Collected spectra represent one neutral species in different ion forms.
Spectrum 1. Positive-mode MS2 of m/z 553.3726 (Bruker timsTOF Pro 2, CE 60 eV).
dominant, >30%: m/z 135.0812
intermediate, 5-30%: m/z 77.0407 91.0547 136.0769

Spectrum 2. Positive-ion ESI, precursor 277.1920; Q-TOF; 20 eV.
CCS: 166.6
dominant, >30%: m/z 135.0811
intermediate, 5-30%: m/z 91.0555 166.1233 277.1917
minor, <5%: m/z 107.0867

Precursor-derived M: 276.1827 from 553.3726 as [2M+H]+; 276.1847 from 277.1920 as [M+H]+.
{"formula": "C16H24N2O2", "fragments": "from the [M+H]+ precursor, 166.1233 C10H16NO+; 135.0811 C9H11O+; 107.0867 C8H11+; 91.0555 C7H7+", "smiles": "CCOc1ccccc1CN(C)C(=O)C1CCCC1N"}
